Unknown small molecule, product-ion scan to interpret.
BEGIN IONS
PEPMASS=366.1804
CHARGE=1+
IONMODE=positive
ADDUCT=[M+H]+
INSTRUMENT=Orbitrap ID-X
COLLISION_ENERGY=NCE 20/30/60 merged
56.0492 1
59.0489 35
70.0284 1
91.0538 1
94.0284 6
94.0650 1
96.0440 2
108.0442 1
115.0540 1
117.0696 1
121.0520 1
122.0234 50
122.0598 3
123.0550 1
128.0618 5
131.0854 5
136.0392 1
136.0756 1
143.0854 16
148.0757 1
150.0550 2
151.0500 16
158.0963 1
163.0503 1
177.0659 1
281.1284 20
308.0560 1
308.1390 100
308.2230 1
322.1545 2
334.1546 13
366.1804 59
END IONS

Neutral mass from [M+H]+: 366.1804 - 1.0073 = 365.1731 Da.
Candidates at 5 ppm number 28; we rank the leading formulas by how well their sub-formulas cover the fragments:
C15H24N7O2P +0.6 ppm, 100%
C21H23N3O3 -2.2 ppm, 100%
C14H20FN9O2 +2.0 ppm, 95%
C12H25FN7O3P -2.5 ppm, 93%
C11H21F2N9O3 -1.1 ppm, 92%
Tied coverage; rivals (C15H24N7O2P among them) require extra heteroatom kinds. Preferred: C21H23N3O3, -2.2 ppm, RDBE 12.
Breaking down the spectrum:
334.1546 C20H20N3O2+, loss of methanol (CH4O)
308.1390 C18H18N3O2+, loss of C3H6O
281.1284 C17H17N2O2+, loss of C4H7NO
151.0500 C7H7N2O2+, loss of C14H17NO
143.0854 C11H11+, loss of C10H13N3O3
122.0234 C6H4NO2+, loss of C15H20N2O
59.0489 C3H7O+, loss of C18H17N3O2
Fragment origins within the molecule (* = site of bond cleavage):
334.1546 *CCOc1cc(C(=O)N2CCC(C#N)(c3ccccc3)CC2)ccn1
308.1390 *Oc1cc(C(=O)N2CCC(C#N)(c3ccccc3)CC2)ccn1
281.1284 *Oc1cc(C(=O)N2CCC(*)(c3ccccc3)CC2)ccn1
122.0234 *Oc1cc(C(*)=O)ccn1
Output: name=1-[2-(2-methoxyethoxy)pyridine-4-carbonyl]-4-phenylpiperidine-4-carbonitrile; formula=C21H23N3O3; smiles=COCCOc1cc(C(=O)N2CCC(C#N)(c3ccccc3)CC2)ccn1
